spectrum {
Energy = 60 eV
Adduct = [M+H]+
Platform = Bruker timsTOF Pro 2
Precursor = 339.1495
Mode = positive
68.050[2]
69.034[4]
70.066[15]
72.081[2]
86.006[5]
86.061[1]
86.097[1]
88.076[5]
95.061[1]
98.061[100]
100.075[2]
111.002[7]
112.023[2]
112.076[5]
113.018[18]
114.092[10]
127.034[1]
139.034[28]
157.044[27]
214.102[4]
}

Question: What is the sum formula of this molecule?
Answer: C15H22N4O3S
Question: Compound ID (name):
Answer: N-[(4-methylmorpholin-2-yl)methyl]-2-(2-oxopyrrolidin-1-yl)-N-(1,3-thiazol-2-yl)acetamide
Question: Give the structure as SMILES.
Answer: CN1CCOC(CN(C(=O)CN2CCCC2=O)c2nccs2)C1
